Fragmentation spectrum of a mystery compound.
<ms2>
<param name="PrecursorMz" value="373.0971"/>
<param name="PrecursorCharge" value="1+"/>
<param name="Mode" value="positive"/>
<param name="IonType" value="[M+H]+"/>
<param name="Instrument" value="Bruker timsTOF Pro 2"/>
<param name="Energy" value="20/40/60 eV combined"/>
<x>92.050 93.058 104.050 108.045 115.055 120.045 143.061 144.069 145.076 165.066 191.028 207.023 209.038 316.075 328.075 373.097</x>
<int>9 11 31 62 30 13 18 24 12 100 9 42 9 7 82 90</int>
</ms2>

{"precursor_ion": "C17H17N4O4S+", "formula": "C17H16N4O4S", "rdbe": "12", "smiles": "c1(NS(=O)(=O)c2cnn(-c3ccccc3)c2)ccc(OCC(N)=O)cc1"}
